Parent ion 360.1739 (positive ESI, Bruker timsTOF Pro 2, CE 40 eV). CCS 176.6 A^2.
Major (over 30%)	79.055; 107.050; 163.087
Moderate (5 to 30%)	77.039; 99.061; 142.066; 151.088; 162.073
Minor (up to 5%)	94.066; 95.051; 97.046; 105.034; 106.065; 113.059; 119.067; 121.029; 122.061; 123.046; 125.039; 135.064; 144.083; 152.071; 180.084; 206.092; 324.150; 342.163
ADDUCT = [M+H]+
FORMULA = C16H23F2N3O4
FRAGMENTS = 206.092 C10H12N3O2+; 162.073 C7H10F2NO+; 152.071 C8H10NO2+; 142.066 C7H9FNO+; 99.061 C6H8F+; 77.039 C6H5+
SMILES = Cc1noc(C2CC(O)C(CNC(=O)C(F)(F)C3CCOCC3)C2)n1
